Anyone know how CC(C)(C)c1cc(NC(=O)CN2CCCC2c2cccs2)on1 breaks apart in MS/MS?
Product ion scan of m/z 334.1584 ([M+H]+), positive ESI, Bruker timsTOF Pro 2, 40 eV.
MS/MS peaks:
[
97.011 : 64 <C5H5S+>;
103.055 : 19;
111.026 : 10 <C6H7S+>;
135.027 : 13 <C8H7S+>;
137.042 : 100 <C8H9S+>;
166.069 : 20 <C9H12NS+>;
190.098 : 13 <C10H12N3O+>
]
Ion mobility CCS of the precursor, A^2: 186.4
